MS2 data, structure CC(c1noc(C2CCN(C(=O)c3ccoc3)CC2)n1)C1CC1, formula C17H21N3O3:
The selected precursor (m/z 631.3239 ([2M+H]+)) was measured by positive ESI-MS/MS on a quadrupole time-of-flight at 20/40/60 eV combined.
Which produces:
69.0707/27; 95.0130/459; 111.0909/37; 178.0873/267; 206.0830/75; 316.1654/1000.
Ion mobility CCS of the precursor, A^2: 266.9
